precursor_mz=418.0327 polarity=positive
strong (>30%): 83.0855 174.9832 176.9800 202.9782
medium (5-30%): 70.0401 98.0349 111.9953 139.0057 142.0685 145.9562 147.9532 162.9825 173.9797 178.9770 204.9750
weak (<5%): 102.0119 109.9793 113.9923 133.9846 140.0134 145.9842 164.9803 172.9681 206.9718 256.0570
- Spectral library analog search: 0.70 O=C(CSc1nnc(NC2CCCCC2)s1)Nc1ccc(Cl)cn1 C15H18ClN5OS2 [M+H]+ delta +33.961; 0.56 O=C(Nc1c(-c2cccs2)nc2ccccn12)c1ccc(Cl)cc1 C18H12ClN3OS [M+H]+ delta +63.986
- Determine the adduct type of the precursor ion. [M+H]+
- Calc. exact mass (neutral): 417.0252
- Formula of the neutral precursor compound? C15H17Cl2N5OS2
- Give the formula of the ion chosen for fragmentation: C15H18Cl2N5OS2+
- What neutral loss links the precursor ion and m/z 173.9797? C11H14Cl2N2
- Compound: 2-{[5-(cyclohexylamino)-1,3,4-thiadiazol-2-yl]sulfanyl}-N-(3,5-dichloropyridin-2-yl)acetamide
- Canonical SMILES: O=C(CSc1nnc(NC2CCCCC2)s1)Nc1ncc(Cl)cc1Cl
- Which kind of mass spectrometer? Bruker timsTOF Pro 2
- Which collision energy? 60 eV
- Collision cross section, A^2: 198.8
